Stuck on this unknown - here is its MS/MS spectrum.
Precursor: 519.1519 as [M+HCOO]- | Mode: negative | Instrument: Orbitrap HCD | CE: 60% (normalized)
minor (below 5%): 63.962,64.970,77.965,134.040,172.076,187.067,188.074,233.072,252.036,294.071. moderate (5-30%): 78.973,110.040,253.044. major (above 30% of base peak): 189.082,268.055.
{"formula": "C23H24F2N4O3S", "name": "N-(2-fluorophenyl)-1-{[1-(4-fluorophenyl)-3,5-dimethyl-1H-pyrazol-4-yl]sulfonyl}piperidine-4-carboxamide", "smiles": "Cc1nn(-c2ccc(F)cc2)c(C)c1S(=O)(=O)N1CCC(C(=O)Nc2ccccc2F)CC1"}
